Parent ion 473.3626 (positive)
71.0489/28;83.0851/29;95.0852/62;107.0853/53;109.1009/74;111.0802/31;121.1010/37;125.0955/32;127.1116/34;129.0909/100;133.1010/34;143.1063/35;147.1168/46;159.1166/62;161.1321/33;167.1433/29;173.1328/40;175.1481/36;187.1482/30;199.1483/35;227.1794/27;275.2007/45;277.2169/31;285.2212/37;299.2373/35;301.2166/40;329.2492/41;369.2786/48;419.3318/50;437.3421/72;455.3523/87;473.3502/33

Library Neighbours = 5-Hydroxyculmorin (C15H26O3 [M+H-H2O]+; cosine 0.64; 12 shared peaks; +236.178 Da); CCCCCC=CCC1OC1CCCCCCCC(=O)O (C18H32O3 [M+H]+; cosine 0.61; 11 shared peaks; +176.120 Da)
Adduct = [M+H-2H2O]+
Candidate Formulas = C30H52O6 (+0.1 ppm), C31H56OS2 (-1.6 ppm), C31H48N4O2 (-2.5 ppm); 28 CHNOPSFCl formulas within 5 ppm
Formula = C30H52O6
Class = Triterpenoids
Np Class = Terpenoids / Triterpenoids
Name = Fasciculol C
Smiles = CC(C)(O)C(O)CCC(CO)C1CCC2(C)C3=C(CC(O)C12C)C1(C)CC(O)C(O)C(C)(C)C1CC3
Main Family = Strophariaceae
Instrument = Orbitrap ID-X
Collision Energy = 30% (normalized)
